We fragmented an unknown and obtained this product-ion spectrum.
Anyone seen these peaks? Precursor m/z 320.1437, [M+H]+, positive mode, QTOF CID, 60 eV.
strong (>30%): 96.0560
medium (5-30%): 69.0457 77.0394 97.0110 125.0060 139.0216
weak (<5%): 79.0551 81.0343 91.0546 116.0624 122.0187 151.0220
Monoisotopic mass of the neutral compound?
319.1354
Deduce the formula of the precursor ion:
C16H22N3O2S+
Formula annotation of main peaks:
151.0220 C8H7OS+, 139.0216 C7H7OS+, 125.0060 C6H5OS+, 122.0187 C7H6S+, 97.0110 C5H5S+, 96.0560 C4H6N3+, 91.0546 C7H7+, 77.0394 C6H5+
m/z 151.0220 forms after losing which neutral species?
C8H15N3O
Characteristic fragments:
91.0546 = benzyl/tropylium, 77.0394 = phenyl
From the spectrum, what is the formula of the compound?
C16H21N3O2S
Determine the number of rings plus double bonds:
8
Groups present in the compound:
sulfone, benzene ring
Enter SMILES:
Cn1ncc(CS(=O)(=O)c2ccc(C3CCCCC3)cc2)n1
